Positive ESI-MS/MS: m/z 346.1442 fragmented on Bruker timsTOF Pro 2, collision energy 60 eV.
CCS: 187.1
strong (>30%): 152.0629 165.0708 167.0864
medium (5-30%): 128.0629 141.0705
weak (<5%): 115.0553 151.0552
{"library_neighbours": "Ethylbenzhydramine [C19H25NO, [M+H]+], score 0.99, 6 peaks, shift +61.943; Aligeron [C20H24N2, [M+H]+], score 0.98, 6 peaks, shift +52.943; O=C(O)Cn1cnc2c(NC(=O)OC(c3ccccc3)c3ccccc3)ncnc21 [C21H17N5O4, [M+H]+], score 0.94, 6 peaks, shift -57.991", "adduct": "[M+H]+", "formula": "C22H19NO3", "fragments": "167.0864 C13H11+; 165.0708 C13H9+; 152.0629 C12H8+; 151.0552 C12H7+", "groups": "ester; benzene ring; pyridine", "smiles": "O=C(OCc1ccc(-c2ccccc2)cc1)c1cc2c([nH]c1=O)CCC2"}
